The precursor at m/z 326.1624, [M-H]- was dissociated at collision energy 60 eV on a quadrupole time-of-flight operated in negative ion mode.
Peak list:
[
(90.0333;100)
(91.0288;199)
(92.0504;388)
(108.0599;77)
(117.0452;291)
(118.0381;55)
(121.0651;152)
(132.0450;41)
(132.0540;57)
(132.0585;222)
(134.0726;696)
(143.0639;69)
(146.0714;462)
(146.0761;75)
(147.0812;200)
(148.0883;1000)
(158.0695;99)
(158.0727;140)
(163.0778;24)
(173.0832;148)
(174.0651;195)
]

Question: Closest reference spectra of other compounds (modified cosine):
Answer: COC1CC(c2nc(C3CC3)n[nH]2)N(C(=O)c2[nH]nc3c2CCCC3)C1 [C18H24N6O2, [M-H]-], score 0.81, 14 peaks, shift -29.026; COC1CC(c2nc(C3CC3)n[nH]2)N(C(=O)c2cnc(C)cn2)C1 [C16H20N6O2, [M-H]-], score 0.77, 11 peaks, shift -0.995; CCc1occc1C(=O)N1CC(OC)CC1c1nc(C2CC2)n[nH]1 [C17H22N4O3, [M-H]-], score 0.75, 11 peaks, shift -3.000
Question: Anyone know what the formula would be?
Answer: C17H21N5O2
Question: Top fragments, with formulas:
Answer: 143.0639 C9H7N2-; 134.0726 C7H8N3-; 132.0585 C7H6N3-; 92.0504 C6H6N-
Question: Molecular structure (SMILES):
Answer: c1cc(C(=O)N2CC(OC)CC2c2nc(C3CC3)n[nH]2)cnc1C
Question: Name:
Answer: 5-[(2S,4R)-2-(3-cyclopropyl-1H-1,2,4-triazol-5-yl)-4-methoxypyrrolidine-1-carbonyl]-2-methylpyridine
